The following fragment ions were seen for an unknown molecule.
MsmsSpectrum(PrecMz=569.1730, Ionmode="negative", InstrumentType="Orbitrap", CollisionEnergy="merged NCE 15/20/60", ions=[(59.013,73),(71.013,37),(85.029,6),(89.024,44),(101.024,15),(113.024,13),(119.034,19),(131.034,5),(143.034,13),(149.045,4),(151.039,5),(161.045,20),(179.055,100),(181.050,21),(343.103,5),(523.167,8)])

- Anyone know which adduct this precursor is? [M+HCOO]-
- Uncharged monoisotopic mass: 524.1741
- Precursor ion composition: C22H33O17-
- Peak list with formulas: 179.055 C6H11O6-, 89.024 C3H5O3-, 59.013 C2H3O2-
- Annotate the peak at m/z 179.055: C6H11O6-
- Precursor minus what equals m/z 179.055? C16H22O11
- Diagnostic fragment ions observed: 113.024 = hexuronic-acid or hexose ring fragment, 59.013 = acetate or sugar cross-ring ion
- Composition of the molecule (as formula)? C21H32O15
- What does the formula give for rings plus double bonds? 6
- Assign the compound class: Organic oxygen compounds / Organooxygen compounds
- NP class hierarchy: Terpenoids > Monoterpenoids
- Groups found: alcohol; glycoside; epoxide
- Any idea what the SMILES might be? OC1C(OC2OC=CC3C(O)C4OC4(CO)C23)OC(COC2OC(CO)C(O)C(O)C2O)C(O)C1O
- What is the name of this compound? Rehmannioside A
